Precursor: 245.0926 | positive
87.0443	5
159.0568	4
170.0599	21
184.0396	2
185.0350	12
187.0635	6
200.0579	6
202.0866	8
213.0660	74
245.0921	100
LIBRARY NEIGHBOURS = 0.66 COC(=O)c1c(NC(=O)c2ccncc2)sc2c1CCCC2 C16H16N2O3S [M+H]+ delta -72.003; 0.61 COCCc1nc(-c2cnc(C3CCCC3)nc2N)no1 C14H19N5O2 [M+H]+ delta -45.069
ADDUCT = [M+H]+
CANDIDATE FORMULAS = C7H18Cl2N4O (-1.8 ppm), C13H12N2O3 (+2.2 ppm), C9H16F3O2P (+5.4 ppm), C7H13N6O2P (+6.4 ppm), C13H15ClF2 (+9.4 ppm); 21 CHNOPSFCl formulas within 10 ppm
FORMULA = C13H12N2O3
PRECURSOR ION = C13H13N2O3+
GROUPS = methoxy; benzene ring; furan
SMILES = c1ccc2cc(-c3noc(CCOC)n3)oc2c1
INSTRUMENT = Bruker timsTOF Pro 2
COLLISION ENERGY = 20 eV
CCS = 149.7
